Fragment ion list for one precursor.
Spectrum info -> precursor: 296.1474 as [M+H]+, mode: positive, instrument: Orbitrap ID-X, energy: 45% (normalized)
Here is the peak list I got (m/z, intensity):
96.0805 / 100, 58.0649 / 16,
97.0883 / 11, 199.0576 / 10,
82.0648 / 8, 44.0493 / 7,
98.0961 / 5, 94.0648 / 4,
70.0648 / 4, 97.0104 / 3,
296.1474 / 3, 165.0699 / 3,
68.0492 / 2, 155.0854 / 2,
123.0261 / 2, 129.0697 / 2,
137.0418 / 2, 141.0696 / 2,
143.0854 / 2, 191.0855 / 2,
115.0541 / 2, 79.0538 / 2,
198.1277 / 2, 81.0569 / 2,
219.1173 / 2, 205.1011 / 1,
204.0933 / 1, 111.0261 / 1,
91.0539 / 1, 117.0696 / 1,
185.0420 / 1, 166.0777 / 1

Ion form [M+H]+; neutral M computed as 296.1474 - 1.0073 = 295.1401.
Within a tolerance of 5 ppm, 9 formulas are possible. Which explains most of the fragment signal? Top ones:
C19H21NS +2.2 ppm, 100%
C11H17N7O3 +2.8 ppm, 90%
C9H19F2N7S +3.6 ppm, 96%
Most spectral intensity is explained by C19H21NS; it sits at +2.2 ppm with RDBE 10.
The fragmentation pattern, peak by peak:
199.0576 C13H11S+, loss of C6H11N
98.0961 C6H12N+, loss of C13H10S
97.0883 C6H11N+, loss of C13H11S
96.0805 C6H10N+, loss of C13H12S
94.0648 C6H8N+, loss of C13H14S
82.0648 C5H8N+, loss of C14H14S
70.0648 C4H8N+, loss of C15H14S
58.0649 C3H8N+, loss of C16H14S
44.0493 C2H6N+, loss of C17H16S
Which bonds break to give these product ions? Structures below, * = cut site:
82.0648 *CCN(C)CC*
Which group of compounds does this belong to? Organoheterocyclic compounds / Cycloheptathiophenes
It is Pizotifen, C19H21NS; SMILES string CN1CCC(=C2c3ccccc3CCc3sccc32)CC1.
Positional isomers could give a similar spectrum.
